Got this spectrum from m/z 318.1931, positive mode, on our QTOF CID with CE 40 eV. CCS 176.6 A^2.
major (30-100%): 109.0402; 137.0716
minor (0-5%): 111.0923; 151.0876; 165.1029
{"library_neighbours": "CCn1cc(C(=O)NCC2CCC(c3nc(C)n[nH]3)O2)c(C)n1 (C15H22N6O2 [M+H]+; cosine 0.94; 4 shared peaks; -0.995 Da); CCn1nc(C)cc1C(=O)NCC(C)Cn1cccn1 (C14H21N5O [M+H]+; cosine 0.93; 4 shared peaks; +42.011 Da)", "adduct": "[M+H]+", "formula": "C16H23N5O2", "groups": "amide, pyrazole", "smiles": "CCn1ncc(C(=O)NC2CCC(Cc3nnc(C)o3)C2)c1C"}
